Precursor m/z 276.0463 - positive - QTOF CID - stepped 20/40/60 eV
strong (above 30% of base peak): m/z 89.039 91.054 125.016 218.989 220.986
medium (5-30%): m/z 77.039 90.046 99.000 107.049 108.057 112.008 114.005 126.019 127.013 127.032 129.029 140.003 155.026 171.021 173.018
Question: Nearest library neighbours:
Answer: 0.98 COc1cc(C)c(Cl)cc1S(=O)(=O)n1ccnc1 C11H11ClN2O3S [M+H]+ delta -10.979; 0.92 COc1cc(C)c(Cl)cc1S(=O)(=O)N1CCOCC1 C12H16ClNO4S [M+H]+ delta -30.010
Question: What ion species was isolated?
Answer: [M+H-H2O]+
Question: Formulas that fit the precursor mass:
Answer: C12H11F4NOS (-0.5 ppm), C14H9F2NO4 (-1.3 ppm), C11H16ClNO4S (+2.5 ppm), C8H18F2NO2PS2 (+3.8 ppm), C13H7N7S (+4.2 ppm); 55 CHNOPSFCl formulas within 10 ppm
Question: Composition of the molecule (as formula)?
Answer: C11H16ClNO4S
Question: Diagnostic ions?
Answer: 125.016 = chlorobenzyl, 77.039 = phenyl
Question: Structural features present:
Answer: alcohol; methoxy; sulfonamide; benzene ring; aryl chloride
Question: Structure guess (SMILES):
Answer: COc1cc(C)c(Cl)cc1S(=O)(=O)NCC(C)O
